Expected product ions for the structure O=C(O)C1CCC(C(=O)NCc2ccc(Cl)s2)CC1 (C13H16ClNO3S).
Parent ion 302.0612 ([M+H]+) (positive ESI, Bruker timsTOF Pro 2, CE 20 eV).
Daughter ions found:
Peak m/z | Abundance | annotation
:-: | :-: | :-:
93.071 | 10 | C7H9+
109.064 | 3 | C7H9O+
127.076 | 41 | C7H11O2+
130.973 | 100 | C5H4ClS+
131.969 | 3 | 
139.077 | 17 | C8H11O2+
155.073 | 26 | 
156.103 | 25 | C8H14NO2+
184.097 | 4 | C9H14NO3+
